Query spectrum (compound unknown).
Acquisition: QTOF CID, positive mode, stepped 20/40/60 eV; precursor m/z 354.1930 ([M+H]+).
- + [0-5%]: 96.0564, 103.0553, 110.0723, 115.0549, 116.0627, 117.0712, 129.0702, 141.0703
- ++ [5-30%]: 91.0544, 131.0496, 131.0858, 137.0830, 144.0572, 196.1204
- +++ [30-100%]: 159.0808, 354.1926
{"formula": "C19H23N5O2", "smiles": "CCc1oc2ccccc2c1CN(C)C(=O)C1Cn2c(C)nnc2CN1"}
